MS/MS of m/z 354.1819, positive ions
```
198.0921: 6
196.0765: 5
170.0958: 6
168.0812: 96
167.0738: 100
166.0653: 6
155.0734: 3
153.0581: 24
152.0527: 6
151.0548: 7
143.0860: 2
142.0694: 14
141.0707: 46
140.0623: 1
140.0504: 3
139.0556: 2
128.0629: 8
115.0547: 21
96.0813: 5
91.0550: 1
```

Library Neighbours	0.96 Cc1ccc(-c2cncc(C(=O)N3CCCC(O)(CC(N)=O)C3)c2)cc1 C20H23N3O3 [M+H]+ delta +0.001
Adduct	[M+H]+
Formula	C20H23N3O3
Fragments	168.0812 C12H10N+, 167.0738 C12H9N+, 153.0581 C11H7N+
Smiles	Cc1cccc(-c2cncc(C(=O)N3CCCC(O)(CC(N)=O)C3)c2)c1
Instrument	Bruker timsTOF Pro 2
Collision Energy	60 eV
Ccs	189.9
